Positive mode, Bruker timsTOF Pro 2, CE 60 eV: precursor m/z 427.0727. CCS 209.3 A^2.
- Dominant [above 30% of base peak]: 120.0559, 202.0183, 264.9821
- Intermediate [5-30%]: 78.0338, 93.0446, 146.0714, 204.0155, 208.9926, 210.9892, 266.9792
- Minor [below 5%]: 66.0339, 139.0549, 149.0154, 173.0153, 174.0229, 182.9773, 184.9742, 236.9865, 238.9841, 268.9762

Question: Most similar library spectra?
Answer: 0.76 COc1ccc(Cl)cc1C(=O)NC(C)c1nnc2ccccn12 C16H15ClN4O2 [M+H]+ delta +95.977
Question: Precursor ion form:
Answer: [M+H]+
Question: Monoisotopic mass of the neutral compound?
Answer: 426.0650
Question: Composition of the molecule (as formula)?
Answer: C21H16Cl2N4O2
Question: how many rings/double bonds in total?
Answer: 15
Question: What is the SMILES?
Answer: CC(NC(=O)c1ccc(Oc2cccc(Cl)c2Cl)cc1)c1nnc2ccccn12
